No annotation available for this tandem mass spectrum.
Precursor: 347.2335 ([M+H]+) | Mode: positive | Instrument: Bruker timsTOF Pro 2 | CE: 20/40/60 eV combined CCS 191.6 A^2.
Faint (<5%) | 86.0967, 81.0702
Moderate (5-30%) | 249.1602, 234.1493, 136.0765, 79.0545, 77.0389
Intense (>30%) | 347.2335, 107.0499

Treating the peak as [M+H]+ leaves a neutral of 347.2335 - 1.0073 = 346.2262 Da.
Of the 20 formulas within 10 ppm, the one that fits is C20H30N2O3 (+1.7 ppm, RDBE 7).
Main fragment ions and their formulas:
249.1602 C14H21N2O2+, loss of C6H10O
234.1493 C14H20NO2+, loss of C6H11NO
136.0765 C8H10NO+, loss of C12H21NO2
107.0499 C7H7O+, loss of C13H24N2O2
86.0967 C5H12N+, loss of C15H19NO3
81.0702 C6H9+, loss of C14H22N2O3
79.0545 C6H7+, loss of C14H24N2O3
77.0389 C6H5+, loss of C14H26N2O3; phenyl
Which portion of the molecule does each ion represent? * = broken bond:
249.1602 *N(CC(=O)NC1CCCC1)Cc1cccc(O)c1
234.1493 *CN(Cc1cccc(O)c1)C1CCC(O)CC1
136.0765 *CN(*)Cc1cccc(O)c1
107.0499 *Cc1cccc(O)c1
Output: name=N-cyclopentyl-2-[(4-hydroxycyclohexyl)[(3-hydroxyphenyl)methyl]amino]acetamide; formula=C20H30N2O3; smiles=O=C(CN(Cc1cccc(O)c1)C1CCC(O)CC1)NC1CCCC1
